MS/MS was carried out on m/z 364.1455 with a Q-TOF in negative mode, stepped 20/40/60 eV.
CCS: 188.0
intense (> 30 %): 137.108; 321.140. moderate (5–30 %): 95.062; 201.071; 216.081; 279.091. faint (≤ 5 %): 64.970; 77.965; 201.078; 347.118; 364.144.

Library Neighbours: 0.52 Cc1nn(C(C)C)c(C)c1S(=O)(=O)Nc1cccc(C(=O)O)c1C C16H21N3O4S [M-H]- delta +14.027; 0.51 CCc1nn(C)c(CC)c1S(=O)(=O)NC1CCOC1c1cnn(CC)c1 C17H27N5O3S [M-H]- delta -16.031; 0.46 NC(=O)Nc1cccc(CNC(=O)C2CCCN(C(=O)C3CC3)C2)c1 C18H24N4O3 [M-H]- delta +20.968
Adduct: [M-H]-
Formula: C16H23N5O3S
Fragments: 321.140 C15H21N4O2S-; 201.071 C8H13N2O2S-; 137.108 C8H13N2-
Smiles: Cc1nn(C(C)C)c(C)c1S(=O)(=O)NCc1cccc(NC(N)=O)c1
